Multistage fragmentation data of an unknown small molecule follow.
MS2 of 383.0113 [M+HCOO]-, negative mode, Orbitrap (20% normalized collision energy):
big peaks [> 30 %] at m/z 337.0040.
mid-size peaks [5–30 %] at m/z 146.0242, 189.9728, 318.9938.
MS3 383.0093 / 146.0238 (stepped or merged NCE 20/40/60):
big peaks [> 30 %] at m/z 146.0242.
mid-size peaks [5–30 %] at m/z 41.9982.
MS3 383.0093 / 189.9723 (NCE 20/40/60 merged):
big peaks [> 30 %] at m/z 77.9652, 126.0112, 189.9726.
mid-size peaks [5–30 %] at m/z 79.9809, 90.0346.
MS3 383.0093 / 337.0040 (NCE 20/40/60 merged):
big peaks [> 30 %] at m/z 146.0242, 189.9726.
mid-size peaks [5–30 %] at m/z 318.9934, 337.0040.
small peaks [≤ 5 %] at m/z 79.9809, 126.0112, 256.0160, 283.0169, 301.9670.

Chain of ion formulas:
C15H12ClN2O6S-, minus C7H8ClNO4S gives C8H4NO2-
C15H12ClN2O6S-, minus C9H7NO4 gives C6H5ClNO2S-
C15H12ClN2O6S-, minus CH2O2 gives C14H10ClN2O4S-
- Based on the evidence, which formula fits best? C14H11ClN2O4S
- What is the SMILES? c1(C2(O)NC(=O)c3ccccc32)ccc(Cl)c(S(N)(=O)=O)c1
- Name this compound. chlorthalidone
